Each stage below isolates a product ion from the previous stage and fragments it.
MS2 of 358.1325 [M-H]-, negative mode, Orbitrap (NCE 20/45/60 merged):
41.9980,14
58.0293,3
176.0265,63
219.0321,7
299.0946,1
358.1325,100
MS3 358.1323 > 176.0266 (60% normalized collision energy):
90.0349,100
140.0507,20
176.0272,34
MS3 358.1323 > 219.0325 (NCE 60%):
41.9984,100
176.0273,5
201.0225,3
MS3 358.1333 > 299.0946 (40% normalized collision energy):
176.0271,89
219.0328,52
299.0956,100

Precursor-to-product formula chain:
C19H21ClN3O2- -(C9H14N2O2)-> C10H7ClN-
C19H21ClN3O2- -(C8H13NO)-> C11H8ClN2O-
C19H21ClN3O2- -(C2H5NO)-> C17H16ClN2O-
- Predicted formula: C19H22ClN3O2
- Putative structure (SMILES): CC(=O)NC1CCC(NC(=O)c2cc(-c3ccc(Cl)cc3)c[nH]2)CC1
- Name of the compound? 4-(4-chlorophenyl)-N-(4-acetamidocyclohexyl)-1H-pyrrole-2-carboxamide
